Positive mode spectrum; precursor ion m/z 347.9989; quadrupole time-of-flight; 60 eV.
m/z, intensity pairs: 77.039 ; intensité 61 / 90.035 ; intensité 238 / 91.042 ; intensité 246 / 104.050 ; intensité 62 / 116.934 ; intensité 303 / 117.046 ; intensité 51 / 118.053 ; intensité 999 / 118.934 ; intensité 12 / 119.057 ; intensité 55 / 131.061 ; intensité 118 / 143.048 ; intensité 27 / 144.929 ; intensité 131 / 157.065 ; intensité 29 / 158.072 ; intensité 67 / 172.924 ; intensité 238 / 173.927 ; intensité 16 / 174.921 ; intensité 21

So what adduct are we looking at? [M+H]+. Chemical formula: C14H10BrN3O3. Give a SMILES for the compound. CC(=O)Nc1ccccc1-c1noc(-c2coc(Br)c2)n1.
